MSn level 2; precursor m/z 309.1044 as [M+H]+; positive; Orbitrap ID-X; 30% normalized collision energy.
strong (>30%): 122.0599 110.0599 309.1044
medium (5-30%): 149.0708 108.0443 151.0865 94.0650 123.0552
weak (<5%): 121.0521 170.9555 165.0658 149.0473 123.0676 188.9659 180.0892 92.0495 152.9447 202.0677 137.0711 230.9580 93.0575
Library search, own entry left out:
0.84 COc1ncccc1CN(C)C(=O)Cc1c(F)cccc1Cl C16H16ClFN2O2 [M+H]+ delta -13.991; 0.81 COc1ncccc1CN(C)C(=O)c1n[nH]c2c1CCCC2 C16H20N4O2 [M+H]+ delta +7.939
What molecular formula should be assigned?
C15H14F2N2O3
Precursor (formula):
C15H15F2N2O3+
Functional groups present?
amide, methoxy, benzene ring, pyridine, aryl fluoride
Structure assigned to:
2-(3,4-DIFLUOROPHENOXY)-N-[(2-METHOXYPYRIDIN-3-YL)METHYL]ACETAMIDE
Top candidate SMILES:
O(C)c1ncccc1CNC(=O)COc1ccc(F)c(F)c1
